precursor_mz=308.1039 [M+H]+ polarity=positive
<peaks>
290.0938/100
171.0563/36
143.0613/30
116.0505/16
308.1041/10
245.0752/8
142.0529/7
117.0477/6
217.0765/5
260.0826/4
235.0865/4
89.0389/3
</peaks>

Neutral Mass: 307.0957
Candidate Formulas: C11H18ClF4NO2 (+1.3 ppm), C17H13N3O3 (+3.0 ppm), C9H17N5O5S (+5.2 ppm), C14H14F5NO (-9.5 ppm); 45 CHNOPSFCl formulas within 10 ppm
Formula: C17H13N3O3
Fragments: 290.0938 C17H12N3O2+; 260.0826 C16H10N3O+; 171.0563 C10H7N2O+; 143.0613 C9H7N2+; 142.0529 C9H6N2+
Smiles: O=C(O)c1cccc(NC(=O)c2cccc(-n3cccn3)c2)c1
Name: 3-[3-(1H-pyrazol-1-yl)benzamido]benzoic acid
Instrument: Bruker timsTOF Pro 2
Collision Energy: stepped 20/40/60 eV
Ccs: 164.7
